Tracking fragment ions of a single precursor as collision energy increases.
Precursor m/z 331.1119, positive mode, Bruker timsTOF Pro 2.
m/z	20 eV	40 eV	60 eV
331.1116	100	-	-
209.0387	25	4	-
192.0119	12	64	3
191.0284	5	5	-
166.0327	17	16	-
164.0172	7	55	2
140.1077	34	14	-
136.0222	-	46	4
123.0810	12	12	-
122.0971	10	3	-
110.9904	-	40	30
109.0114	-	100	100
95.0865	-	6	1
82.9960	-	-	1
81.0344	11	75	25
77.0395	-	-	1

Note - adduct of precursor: [M+H]+. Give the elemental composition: C17H18N2O3S. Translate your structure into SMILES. CC(CCc1ccco1)NC(=O)Cc1coc(-c2cccs2)n1.
